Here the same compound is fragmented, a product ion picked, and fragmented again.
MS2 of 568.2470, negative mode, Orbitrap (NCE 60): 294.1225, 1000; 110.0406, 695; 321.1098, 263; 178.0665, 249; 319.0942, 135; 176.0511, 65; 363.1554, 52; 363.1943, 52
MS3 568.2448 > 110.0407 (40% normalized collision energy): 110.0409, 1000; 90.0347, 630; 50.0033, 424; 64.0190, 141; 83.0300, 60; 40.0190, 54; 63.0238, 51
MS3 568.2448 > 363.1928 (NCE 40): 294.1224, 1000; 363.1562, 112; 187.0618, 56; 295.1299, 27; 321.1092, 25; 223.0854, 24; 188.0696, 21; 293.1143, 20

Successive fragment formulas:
C31H31FN7O3- -(C25H26N6O3)-> C6H5FN-
C31H31FN7O3- -(C11H8FNO2)-> C20H23N6O-
Which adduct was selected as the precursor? [M-H]-
From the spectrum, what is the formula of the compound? C31H32FN7O3
Suggested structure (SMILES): CN(C)C(=O)c1cc2cnc(Nc3ccc(NC(=O)C4(C(=O)Nc5ccc(F)cc5)CC4)cc3)nc2n1C1CCCC1
Which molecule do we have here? CDK9-IN-8
